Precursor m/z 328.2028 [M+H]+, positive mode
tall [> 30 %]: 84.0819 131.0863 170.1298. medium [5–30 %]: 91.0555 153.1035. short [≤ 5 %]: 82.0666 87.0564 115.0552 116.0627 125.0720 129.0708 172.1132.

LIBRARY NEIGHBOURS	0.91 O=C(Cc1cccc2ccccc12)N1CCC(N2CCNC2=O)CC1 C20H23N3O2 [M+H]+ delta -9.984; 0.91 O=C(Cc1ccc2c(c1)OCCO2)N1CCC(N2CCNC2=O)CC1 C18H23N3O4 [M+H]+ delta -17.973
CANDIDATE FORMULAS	C11H27ClFN7O (+1.7 ppm), C19H25N3O2 (+2.6 ppm), C15H31ClFNO3 (-6.5 ppm), C14H25F4N3O (+6.6 ppm); 28 CHNOPSFCl formulas within 10 ppm
FORMULA	C19H25N3O2
PRECURSOR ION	C19H26N3O2+
SMILES	O=C(Cc1ccc2c(c1)CCC2)N1CCC(N2CCNC2=O)CC1
INSTRUMENT	Bruker timsTOF Pro 2
COLLISION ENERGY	40 eV
CCS	181.4
